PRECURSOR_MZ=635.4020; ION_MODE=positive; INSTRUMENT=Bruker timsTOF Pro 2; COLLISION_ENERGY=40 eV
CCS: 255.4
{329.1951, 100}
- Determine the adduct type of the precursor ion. [2M+Na]+
- What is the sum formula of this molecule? C16H26N4O2
